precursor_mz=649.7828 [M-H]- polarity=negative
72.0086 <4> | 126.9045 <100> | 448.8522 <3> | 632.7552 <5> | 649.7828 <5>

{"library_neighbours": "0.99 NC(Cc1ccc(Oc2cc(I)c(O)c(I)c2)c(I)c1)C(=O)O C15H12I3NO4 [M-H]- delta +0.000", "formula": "C15H12I3NO4", "fragments": "632.7552 C15H8I3O4-; 448.8522 C13H7I2O2-; 126.9045 I-; 72.0086 C2H2NO2-", "diagnostic_ions": "126.9045 = iodide", "class": "Carboxylic acids and derivatives / Amino acids, peptides, and analogues", "smiles": "c1c(Oc2c(I)cc(CC(N)C(=O)O)cc2I)ccc(O)c1I", "name": "liothyronine", "instrument": "Orbitrap ID-X", "collision_energy": "stepped or merged NCE 15/20/30/60"}
